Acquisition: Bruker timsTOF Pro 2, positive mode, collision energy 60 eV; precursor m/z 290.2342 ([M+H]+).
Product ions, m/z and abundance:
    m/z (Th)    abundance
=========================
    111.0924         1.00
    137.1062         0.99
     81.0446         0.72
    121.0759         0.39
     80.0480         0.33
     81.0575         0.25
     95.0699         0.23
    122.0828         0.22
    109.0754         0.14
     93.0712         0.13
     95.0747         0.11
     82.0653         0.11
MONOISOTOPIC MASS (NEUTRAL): 289.2266. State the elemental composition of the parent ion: C16H28N5+. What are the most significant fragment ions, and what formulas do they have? 137.1062 C8H13N2+; 122.0828 C7H10N2+; 121.0759 C7H9N2+; 111.0924 C6H11N2+; 109.0754 C6H9N2+; 81.0446 C4H5N2+; 80.0480 C5H6N+. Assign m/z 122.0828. C7H10N2+. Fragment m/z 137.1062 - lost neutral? C8H15N3. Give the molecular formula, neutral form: C16H27N5. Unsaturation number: 6. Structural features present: secondary amine; pyrazole. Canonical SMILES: Cc1nn(C)c(C)c1C(C)NCc1cnn(C(C)(C)C)c1.
